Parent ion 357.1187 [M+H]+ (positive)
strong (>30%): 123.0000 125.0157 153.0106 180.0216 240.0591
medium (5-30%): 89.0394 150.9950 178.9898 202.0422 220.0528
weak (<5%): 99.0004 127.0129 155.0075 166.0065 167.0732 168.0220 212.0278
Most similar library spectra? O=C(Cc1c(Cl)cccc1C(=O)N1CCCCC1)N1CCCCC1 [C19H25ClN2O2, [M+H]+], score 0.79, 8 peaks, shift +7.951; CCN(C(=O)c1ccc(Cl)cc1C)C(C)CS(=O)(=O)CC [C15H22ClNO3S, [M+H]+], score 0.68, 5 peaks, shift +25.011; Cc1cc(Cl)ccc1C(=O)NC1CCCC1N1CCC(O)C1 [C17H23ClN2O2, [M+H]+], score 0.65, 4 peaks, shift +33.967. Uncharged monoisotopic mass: 356.1103. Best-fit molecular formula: C17H19ClF2N2O2. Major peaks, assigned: 240.0591 C12H12ClFNO+, 220.0528 C12H11ClNO+, 202.0422 C12H9ClN+, 180.0216 C9H7ClNO+, 178.9898 C9H4ClO2+, 153.0106 C8H6ClO+, 150.9950 C8H4ClO+. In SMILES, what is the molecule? O=C(Cc1c(Cl)cccc1C(=O)N1CCC(F)C1)N1CCC(F)C1. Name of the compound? 2-{2-chloro-6-[(3R)-3-fluoropyrrolidine-1-carbonyl]phenyl}-1-[(3R)-3-fluoropyrrolidin-1-yl]ethan-1-one. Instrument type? Bruker timsTOF Pro 2. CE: 60 eV.
